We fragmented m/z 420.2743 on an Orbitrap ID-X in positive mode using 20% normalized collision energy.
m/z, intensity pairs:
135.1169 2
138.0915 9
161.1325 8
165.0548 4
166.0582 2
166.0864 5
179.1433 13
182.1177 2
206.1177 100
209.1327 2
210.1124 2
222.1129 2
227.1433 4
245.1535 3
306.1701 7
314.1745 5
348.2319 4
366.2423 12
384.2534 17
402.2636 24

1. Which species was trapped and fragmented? [M+H]+
2. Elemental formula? C24H37NO5
3. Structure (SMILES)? CC1=CC2C=C(C)C(C)C3C(CC(C)C)NC(=O)C23C(=O)CC(O)C(O)C(O)CC1
4. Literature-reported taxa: Aspergillus flavipes, Ericameria laricifolia
